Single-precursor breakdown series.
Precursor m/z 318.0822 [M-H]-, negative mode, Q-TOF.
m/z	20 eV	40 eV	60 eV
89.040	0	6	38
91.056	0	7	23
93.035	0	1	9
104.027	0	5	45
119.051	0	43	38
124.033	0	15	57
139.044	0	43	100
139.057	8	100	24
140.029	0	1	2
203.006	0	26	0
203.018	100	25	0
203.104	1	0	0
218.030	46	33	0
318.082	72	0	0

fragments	218.030 C8H9FNO3S-; 203.018 C8H8FO3S-; 203.006 C7H6FNO3S-; 139.057 C8H8FO-; 124.033 C7H5FO-; 119.051 C8H7O-; 104.027 C7H4O-; 91.056 C7H7-
formula	C13H18FNO5S
smiles	COc1ccc(S(=O)(=O)NC(C(=O)O)C(C)C)c(C)c1F
